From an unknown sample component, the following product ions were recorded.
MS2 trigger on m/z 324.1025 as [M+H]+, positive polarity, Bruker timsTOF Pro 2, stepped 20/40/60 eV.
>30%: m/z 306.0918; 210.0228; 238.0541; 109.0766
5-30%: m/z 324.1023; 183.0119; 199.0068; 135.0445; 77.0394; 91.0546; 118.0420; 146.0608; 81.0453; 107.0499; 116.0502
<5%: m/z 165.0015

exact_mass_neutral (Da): 323.0940. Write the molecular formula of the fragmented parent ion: C14H18N3O4S+. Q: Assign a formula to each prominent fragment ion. 306.0918 C14H16N3O3S+, 238.0541 C11H12NO3S+, 210.0228 C9H8NO3S+, 199.0068 C8H7O4S+, 183.0119 C8H7O3S+, 135.0445 C8H7O2+, 109.0766 C6H9N2+, 77.0394 C6H5+. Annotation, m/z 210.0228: C9H8NO3S+. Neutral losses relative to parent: H2O (water) to 306.0918. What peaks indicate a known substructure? 77.0394 = phenyl. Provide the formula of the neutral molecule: C14H17N3O4S. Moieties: carboxylic acid, sulfonamide, benzene ring, pyrazole. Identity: 2-methyl-6-{[3-(1H-pyrazol-1-yl)propyl]sulfamoyl}benzoic acid. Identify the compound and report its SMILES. c1ccnn1CCCNS(=O)(=O)c1cccc(C)c1C(=O)O.
